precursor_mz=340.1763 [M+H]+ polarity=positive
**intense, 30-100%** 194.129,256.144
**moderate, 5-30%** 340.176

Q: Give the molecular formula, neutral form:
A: C18H21N5O2
Q: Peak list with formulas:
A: 256.144 C15H18N3O+, 194.129 C10H16N3O+
Q: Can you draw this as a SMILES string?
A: Cc1noc(CN2CCC(Cn3cnc4ccccc4c3=O)CC2)n1
Q: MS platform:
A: Orbitrap ID-X
Q: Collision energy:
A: 15% (normalized)
